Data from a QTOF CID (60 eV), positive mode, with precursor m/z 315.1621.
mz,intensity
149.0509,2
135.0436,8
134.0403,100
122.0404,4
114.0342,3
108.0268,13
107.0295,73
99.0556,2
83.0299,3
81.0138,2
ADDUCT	[M+H]+
NEUTRAL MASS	314.1543
FRAGMENTS	134.0403 C8H5FN+, 122.0404 C7H5FN+, 107.0295 C7H4F+
FORMULA	C17H19FN4O
RDBE	10
SMILES	Cn1cc(OC2CCCC2NCc2ccc(C#N)c(F)c2)cn1
